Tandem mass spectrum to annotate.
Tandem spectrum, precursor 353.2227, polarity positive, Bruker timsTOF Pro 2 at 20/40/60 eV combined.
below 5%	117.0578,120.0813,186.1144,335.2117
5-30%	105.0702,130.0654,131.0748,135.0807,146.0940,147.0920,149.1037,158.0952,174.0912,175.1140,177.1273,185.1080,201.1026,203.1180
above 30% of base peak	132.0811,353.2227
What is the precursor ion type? [M+H]+. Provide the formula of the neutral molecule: C22H28N2O2. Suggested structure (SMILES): c1ccc2c(c1NC(=O)C(C)Oc1cc(C)ccc1C(C)C)CNCC2.
